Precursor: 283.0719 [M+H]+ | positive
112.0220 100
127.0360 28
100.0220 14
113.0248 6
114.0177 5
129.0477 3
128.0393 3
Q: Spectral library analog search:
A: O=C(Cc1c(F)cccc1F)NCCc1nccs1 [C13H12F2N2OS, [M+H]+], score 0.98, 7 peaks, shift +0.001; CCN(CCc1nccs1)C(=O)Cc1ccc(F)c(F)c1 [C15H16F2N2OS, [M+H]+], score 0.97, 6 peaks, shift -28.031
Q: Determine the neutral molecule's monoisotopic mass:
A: 282.0638
Q: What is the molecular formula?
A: C13H12F2N2OS
Q: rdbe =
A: 8
Q: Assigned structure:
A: O=C(Cc1ccc(F)c(F)c1)NCCc1nccs1
Q: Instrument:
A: Bruker timsTOF Pro 2
Q: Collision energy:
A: 40 eV
Q: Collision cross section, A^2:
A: 162.6
